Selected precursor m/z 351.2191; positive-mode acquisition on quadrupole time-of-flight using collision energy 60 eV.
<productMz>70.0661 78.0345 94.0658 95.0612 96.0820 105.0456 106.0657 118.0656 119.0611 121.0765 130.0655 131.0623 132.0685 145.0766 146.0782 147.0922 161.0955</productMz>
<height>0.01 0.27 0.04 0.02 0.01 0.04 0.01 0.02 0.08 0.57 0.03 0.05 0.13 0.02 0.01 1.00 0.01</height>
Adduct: [M+H]+
Neutral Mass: 350.2107
Precursor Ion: C21H27N4O+
Fragments: 147.0922 C9H11N2+; 132.0685 C8H8N2+; 121.0765 C7H9N2+; 119.0611 C7H7N2+; 78.0345 C5H4N+
Formula: C21H26N4O
Rdbe: 11
Groups: amide; tertiary amine; aniline nitrogen; benzene ring; pyridine; piperazine
Smiles: c1ccc(N2CCN(C(C)C(=O)N3CCCc4ccccc43)CC2)nc1
Name: 2-[4-(pyridin-2-yl)piperazin-1-yl]-1-(1,2,3,4-tetrahydroquinolin-1-yl)propan-1-one
